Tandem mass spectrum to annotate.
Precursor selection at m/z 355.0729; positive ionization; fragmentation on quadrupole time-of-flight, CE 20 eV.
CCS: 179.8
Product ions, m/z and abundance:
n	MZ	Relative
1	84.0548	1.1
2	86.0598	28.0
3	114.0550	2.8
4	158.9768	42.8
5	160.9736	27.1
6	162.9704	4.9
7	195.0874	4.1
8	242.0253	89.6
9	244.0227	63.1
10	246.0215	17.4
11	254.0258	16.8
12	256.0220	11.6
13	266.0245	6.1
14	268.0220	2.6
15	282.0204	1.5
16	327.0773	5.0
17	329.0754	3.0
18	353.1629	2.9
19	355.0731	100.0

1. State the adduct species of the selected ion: [M+H]+
2. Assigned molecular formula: C15H16Cl2N4O2
3. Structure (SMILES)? O=C(Nc1ccnn1Cc1ccc(Cl)cc1Cl)C1CNCCO1
